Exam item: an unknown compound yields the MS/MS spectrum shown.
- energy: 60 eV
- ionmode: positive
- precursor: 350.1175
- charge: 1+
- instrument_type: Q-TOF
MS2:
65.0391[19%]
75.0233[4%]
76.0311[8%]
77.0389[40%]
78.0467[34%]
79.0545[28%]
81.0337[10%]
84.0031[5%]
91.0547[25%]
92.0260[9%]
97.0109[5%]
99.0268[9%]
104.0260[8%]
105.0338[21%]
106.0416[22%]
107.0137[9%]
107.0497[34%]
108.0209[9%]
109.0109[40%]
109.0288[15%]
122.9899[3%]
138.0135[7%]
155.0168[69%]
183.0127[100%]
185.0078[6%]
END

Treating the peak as [M+H]+ leaves a neutral of 350.1175 - 1.0073 = 349.1102 Da.
Within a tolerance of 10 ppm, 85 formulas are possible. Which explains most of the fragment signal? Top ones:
C14H13F2N7O2 +1.0 ppm, 99%
C13H20FN3O5S -1.6 ppm, 100%
C16H19N3O4S +1.7 ppm, 100%
C11H14F3N7O3 -2.3 ppm, 99%
C12H18F2N5O3P -3.7 ppm, 100%
Both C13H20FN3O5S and C16H19N3O4S rationalize the MS/MS pattern to the same extent, and the correct formula is C16H19N3O4S (+1.7 ppm, RDBE 9).
Identify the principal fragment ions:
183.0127 C8H7O3S+, loss of C8H13N3O
155.0168 C7H7O2S+, loss of C9H13N3O2
109.0109 C6H5S+, loss of C10H15N3O4
107.0497 C7H7O+, loss of C9H13N3O3S
106.0416 C5H4N3+, loss of C11H16O4S
105.0338 C7H5O+, loss of C9H15N3O3S; benzoyl
79.0545 C6H7+, loss of C10H13N3O4S
78.0467 C6H6+, loss of C10H14N3O4S
77.0389 C6H5+, loss of C10H15N3O4S; phenyl
Possible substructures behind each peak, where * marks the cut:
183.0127 *C(=O)c1cccc(S(C)(=O)=O)c1
155.0168 *c1cccc(S(C)(=O)=O)c1
107.0497 *C(=O)c1cccc(*)c1
105.0338 *C(=O)c1cccc(*)c1
Output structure C1CC(c2noc(C)n2)CN(C(=O)c2cccc(S(C)(=O)=O)c2)C1, formula C16H19N3O4S.
